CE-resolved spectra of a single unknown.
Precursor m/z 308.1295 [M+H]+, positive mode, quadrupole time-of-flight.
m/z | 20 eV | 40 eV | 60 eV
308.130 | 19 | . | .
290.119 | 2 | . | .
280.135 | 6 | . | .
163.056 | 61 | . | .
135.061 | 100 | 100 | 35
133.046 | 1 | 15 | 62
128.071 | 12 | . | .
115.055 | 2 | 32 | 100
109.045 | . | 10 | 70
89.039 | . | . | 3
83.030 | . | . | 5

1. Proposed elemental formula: C16H18FNO4
2. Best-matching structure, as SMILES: O=C(O)CC1CN(C(=O)C2(c3cccc(F)c3)CC2)CCO1
3. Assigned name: 2-{4-[1-(3-fluorophenyl)cyclopropanecarbonyl]morpholin-2-yl}acetic acid
